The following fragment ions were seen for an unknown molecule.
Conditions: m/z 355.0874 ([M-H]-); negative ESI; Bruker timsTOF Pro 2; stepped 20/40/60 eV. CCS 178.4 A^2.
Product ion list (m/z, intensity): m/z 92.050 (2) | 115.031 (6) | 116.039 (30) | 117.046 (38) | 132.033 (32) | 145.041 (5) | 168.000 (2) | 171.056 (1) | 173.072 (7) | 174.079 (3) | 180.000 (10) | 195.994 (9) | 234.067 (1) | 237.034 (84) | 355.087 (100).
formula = C17H16N4O3S
smiles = C=CCNC(=O)c1ccccc1NS(=O)(=O)c1c[nH]c2ncccc12
